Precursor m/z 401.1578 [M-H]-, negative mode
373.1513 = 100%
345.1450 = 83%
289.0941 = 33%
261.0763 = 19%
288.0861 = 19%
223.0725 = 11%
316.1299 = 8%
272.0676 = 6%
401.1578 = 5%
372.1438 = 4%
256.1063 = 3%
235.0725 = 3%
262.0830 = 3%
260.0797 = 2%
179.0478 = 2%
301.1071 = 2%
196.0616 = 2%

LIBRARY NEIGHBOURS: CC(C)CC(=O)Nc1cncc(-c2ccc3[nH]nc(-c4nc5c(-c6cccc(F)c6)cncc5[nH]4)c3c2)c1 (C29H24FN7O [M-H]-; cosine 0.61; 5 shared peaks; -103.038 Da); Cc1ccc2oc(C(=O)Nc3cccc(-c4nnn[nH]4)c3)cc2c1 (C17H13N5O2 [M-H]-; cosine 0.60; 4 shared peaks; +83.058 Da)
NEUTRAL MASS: 402.1665
CANDIDATE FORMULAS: C14H18F4N10 (-0.3 ppm), C24H20F2N4 (-1.3 ppm), C23H27FO3S (-3.5 ppm), C19H18N10O (-3.6 ppm); 62 CHNOPSFCl formulas within 5 ppm
FORMULA: C19H18N10O
RDBE: 16
SMILES: c12ccc(-n3nnc4cnc(Nc5cnn(C6CCOCC6)c5)nc43)cc1[nH]nc2
NAME: GCN2-IN-1
INSTRUMENT: Orbitrap ID-X
COLLISION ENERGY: NCE 30
